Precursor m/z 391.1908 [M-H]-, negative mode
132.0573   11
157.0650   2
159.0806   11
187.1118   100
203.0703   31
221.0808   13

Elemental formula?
C25H28O4
Annotated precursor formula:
C25H27O4-
MS2 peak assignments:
203.0703 C12H11O3-, 187.1118 C13H15O-, 132.0573 C9H8O-
Note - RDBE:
12
Q: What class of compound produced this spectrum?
Flavonoids
Substructures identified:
ketone; phenol; benzene ring; prenyl
Can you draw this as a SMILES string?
CC(C)=CCc1cc(C2CC(=O)c3ccc(O)c(CC=C(C)C)c3O2)ccc1O
Compound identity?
Glabrol
Source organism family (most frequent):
Fabaceae
Instrument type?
Orbitrap ID-X
Collision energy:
NCE 45
